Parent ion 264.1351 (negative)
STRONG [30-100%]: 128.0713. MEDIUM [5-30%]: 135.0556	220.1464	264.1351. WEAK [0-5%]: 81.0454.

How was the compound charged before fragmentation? [M-H]-. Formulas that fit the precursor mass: C13H19N3O3 (-1.0 ppm), C8H20ClN7O (+2.2 ppm), C10H20FN3O4 (-5.3 ppm), C11H24NO4P (-7.2 ppm), C11H18F3N3O (+8.2 ppm); 10 CHNOPSFCl formulas within 10 ppm. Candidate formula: C13H19N3O3. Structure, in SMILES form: Cn1nccc1CCC(=O)N1CCCCC1C(=O)O. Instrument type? Bruker timsTOF Pro 2. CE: stepped 20/40/60 eV. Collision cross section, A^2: 162.5.
